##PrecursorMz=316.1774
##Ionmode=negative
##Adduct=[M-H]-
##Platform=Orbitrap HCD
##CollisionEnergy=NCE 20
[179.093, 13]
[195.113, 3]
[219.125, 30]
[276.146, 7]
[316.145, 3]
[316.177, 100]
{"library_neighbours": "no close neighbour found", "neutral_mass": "317.1852", "formula": "C16H23N5O2", "name": "N-[(4,5-dicyclopropyl-4H-1,2,4-triazol-3-yl)methyl]-2-(6-oxopiperidin-2-yl)acetamide", "smiles": "O=C(CC1CCCC(=O)N1)NCc1nnc(C2CC2)n1C1CC1"}
